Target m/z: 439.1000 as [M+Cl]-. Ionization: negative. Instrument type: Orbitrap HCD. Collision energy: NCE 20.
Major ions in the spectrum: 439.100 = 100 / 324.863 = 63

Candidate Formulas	C12H18F2N10O2S (+0.7 ppm), C9H22ClF5N8S (+2.3 ppm), C17H24O11 (-3.1 ppm); 84 CHNOPSFCl formulas within 5 ppm
Formula	C17H24O11
